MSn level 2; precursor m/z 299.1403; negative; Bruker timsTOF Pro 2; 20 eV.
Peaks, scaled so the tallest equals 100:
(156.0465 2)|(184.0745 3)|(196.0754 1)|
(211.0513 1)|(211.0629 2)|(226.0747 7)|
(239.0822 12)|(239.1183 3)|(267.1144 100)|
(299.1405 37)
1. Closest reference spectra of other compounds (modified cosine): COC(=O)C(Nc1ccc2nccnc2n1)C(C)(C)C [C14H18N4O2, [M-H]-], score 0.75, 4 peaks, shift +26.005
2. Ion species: [M-H]-
3. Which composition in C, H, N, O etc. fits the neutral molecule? C17H20N2O3
4. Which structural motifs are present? ester, amide, methoxy, benzene ring, indole
5. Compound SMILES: COC(=O)C(C)N(C(=O)Cc1c[nH]c2ccccc12)C1CC1
